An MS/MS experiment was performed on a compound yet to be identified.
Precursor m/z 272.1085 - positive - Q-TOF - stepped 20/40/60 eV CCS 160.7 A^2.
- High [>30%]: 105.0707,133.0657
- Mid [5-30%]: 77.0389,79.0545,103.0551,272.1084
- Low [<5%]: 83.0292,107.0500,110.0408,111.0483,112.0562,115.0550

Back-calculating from [M+H]+, 272.1085 - 1.0073 yields a neutral mass of 271.1012 Da.
Of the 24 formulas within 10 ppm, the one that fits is C16H14FNO2 (+1.4 ppm, RDBE 10).
How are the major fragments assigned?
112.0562 C6H7FN+, loss of C10H8O2
110.0408 C6H5FN+, loss of C10H10O2
79.0545 C6H7+, loss of C10H8FNO2
77.0389 C6H5+, loss of C10H10FNO2; phenyl
Observed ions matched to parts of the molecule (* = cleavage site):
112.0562 *Nc1ccc(F)cc1
110.0408 *Nc1ccc(F)cc1
Top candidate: N-(4-fluorophenyl)-3,4-dihydro-2H-1-benzopyran-4-carboxamide, C16H14FNO2, SMILES O=C(Nc1ccc(F)cc1)C1CCOc2ccccc21
